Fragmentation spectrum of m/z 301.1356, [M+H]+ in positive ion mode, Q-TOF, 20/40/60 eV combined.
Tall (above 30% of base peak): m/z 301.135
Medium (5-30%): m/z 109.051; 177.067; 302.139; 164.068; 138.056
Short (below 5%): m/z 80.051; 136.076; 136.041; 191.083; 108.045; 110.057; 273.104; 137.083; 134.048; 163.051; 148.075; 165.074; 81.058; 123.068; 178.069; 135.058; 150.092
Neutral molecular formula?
C17H17FN2O2
Can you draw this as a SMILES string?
O=C(c1ccc(=O)n(C)c1)N(Cc1cccc(F)c1)C1CC1
